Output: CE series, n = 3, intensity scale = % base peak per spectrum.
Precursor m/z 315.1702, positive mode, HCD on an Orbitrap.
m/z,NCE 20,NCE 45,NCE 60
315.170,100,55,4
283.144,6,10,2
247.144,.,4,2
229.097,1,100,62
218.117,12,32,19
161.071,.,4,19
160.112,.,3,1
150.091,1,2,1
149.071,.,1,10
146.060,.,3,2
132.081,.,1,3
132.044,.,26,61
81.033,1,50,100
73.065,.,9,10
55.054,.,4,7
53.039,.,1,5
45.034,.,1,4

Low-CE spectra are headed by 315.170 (C18H23N2O3+); high-CE spectra are headed by 81.033 (C5H5O+).
How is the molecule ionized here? [M+H]+. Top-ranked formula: C18H22N2O3. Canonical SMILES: COC1CCN(c2ccc(C(=O)NCc3ccco3)cc2)CC1.
